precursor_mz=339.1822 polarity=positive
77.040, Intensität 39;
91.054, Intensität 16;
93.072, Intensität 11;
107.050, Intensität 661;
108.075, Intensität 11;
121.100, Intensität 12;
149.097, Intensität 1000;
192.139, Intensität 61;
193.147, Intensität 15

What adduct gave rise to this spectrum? [M+H]+. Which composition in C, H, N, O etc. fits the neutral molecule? C19H22N4O2. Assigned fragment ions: 192.139 C12H18NO+; 149.097 C10H13O+; 107.050 C7H7O+; 77.040 C6H5+. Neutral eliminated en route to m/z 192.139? C7H5N3O. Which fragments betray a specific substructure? 77.040 = phenyl. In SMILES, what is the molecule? CC(C)Oc1cccc(CN(C)Cc2nc(-c3ccccn3)no2)c1. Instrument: Bruker timsTOF Pro 2. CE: 40 eV. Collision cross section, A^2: 261.3.
